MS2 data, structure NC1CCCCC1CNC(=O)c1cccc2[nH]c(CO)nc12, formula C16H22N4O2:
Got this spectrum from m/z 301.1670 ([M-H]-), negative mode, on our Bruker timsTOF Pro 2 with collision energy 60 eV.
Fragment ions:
strong (>30%): 117.045
medium (5-30%): 89.027 271.153
weak (<5%): 172.051
Ion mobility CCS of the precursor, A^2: 178.4
